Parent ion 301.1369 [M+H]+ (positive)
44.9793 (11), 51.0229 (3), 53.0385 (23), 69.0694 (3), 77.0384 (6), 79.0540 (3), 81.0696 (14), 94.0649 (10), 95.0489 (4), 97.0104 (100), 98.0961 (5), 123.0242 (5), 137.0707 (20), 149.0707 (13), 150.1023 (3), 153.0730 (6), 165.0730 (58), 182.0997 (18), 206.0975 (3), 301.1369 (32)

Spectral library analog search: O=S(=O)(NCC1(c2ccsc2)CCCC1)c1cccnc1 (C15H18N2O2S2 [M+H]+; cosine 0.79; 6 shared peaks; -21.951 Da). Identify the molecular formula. C17H20N2OS. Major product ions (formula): 182.0997 C10H16NS+, 165.0730 C10H13S+, 137.0707 C7H9N2O+, 97.0104 C5H5S+, 53.0385 C4H5+. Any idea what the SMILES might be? c1(NC(=O)NCC2(c3cccs3)CCCC2)ccccc1. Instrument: Orbitrap ID-X, MSn scans merged into one pseudo-MS2. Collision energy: merged NCE 20/30/40/60.
